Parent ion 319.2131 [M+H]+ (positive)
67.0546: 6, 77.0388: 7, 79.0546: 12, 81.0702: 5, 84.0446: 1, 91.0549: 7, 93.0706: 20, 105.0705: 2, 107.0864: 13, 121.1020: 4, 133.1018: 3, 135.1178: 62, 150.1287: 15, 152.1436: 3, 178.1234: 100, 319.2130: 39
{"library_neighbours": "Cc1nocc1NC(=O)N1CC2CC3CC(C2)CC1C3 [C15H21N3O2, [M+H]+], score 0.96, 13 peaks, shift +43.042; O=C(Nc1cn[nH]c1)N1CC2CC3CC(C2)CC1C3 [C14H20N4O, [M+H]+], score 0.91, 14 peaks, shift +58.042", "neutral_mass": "318.2056", "formula": "C17H26N4O2", "smiles": "CCC(NC(=O)N1CC2CC3CC(C2)CC1C3)c1noc(C)n1", "instrument": "Bruker timsTOF Pro 2", "collision_energy": "20/40/60 eV combined", "ccs": "178.5"}
